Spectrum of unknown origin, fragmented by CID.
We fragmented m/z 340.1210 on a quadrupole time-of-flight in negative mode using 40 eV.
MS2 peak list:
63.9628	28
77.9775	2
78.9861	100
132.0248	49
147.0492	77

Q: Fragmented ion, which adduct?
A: [M-H]-
Q: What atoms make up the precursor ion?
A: C14H21F3NO3S-
Q: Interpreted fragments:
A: 147.0492 C6H11O2S-, 78.9861 CH3O2S-, 63.9628 O2S-
Q: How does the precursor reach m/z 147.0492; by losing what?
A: C8H10F3NO
Q: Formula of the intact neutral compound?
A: C14H22F3NO3S
Q: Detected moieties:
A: amide; sulfone; trifluoromethyl
Q: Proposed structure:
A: CS(=O)(=O)CC1(CC(=O)NC2CCCCC2C(F)(F)F)CC1
